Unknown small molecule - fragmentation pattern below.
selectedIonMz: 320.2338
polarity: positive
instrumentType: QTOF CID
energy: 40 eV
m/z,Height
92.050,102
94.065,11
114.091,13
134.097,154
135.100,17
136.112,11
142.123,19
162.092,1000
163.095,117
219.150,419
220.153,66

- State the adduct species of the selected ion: [M+H]+
- Deduce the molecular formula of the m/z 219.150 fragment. C13H19N2O+
- MolecularFormula: C18H29N3O2
- What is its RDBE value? 6
- Best-matching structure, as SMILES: CC(C)Nc1cccc(C(=O)NCCCN2CCC(O)CC2)c1
- What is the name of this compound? N-[3-(4-hydroxypiperidin-1-yl)propyl]-3-[(propan-2-yl)amino]benzamide
